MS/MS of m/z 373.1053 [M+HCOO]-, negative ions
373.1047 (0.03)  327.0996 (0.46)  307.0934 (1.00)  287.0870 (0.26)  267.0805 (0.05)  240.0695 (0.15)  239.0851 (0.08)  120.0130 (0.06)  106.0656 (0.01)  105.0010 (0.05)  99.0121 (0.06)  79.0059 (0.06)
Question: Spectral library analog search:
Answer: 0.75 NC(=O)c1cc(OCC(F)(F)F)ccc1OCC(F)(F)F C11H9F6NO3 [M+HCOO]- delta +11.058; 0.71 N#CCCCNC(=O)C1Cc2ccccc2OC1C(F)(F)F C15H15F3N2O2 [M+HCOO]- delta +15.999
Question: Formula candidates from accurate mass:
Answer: C10H13F5N6O (0.0 ppm), C18H12N6O (-0.5 ppm), C12H19F3N2O3S (+0.8 ppm), C16H17N4O2P (-5.5 ppm), C20H18F2S (-8.0 ppm); 65 CHNOPSFCl formulas within 10 ppm
Question: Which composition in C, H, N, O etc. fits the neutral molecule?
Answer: C12H19F3N2O3S
Question: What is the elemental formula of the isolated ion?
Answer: C13H20F3N2O5S-
Question: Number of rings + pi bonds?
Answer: 3
Question: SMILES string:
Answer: O=C(CCC(F)(F)F)NC1CCN(S(=O)(=O)C2CC2)CC1
Question: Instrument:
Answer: Bruker timsTOF Pro 2
Question: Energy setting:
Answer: 20/40/60 eV combined
Question: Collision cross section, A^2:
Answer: 177.0
